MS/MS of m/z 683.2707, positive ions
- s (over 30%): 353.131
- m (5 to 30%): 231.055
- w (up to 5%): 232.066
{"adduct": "[2M+Na]+", "formula": "C18H22N2O2S", "rdbe": "9", "name": "4-(2,5-dimethylphenoxy)-1-(2-methyl-1,3-thiazole-4-carbonyl)piperidine", "smiles": "Cc1ccc(C)c(OC2CCN(C(=O)c3csc(C)n3)CC2)c1", "instrument": "Bruker timsTOF Pro 2", "collision_energy": "60 eV", "ccs": "279.2"}
